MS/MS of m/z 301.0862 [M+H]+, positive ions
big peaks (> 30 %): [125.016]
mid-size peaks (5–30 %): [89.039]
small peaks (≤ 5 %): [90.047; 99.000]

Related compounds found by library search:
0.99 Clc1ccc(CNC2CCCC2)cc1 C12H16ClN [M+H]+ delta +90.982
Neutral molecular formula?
C15H13ClN4O
Notable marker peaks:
125.016 = chlorobenzyl
Give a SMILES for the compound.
C=CCn1cnc2c(cnn2Cc2ccc(Cl)cc2)c1=O
Instrument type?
Bruker timsTOF Pro 2
Energy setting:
40 eV
